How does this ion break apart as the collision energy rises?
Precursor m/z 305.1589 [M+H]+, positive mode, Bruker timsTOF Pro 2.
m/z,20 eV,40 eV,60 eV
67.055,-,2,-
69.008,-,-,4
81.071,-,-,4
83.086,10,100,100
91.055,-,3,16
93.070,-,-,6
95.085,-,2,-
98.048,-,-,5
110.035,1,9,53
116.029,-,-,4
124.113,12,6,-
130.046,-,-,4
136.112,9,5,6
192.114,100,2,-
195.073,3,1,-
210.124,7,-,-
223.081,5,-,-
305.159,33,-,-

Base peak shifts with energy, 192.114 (C10H14N3O+) first, then 83.086 (C6H11+) at the top of the ramp.
{"formula": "C13H19F3N4O", "smiles": "Cc1c(C(=O)NC(C)C(F)(F)F)nnn1CC1CCCC1"}
